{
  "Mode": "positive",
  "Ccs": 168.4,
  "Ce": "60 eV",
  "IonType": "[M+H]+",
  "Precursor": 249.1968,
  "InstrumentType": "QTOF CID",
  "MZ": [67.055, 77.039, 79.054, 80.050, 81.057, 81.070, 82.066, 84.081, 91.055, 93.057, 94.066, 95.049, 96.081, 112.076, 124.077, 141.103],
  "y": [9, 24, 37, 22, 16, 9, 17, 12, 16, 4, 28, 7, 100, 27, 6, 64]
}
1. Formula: C15H24N2O
2. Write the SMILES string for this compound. O=C(NC1(C2CCC2)CCC1)C12CCN(CC1)C2
3. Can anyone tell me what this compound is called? N-{[1,1'-bi(cyclobutane)]-1-yl}-1-azabicyclo[2.2.1]heptane-4-carboxamide
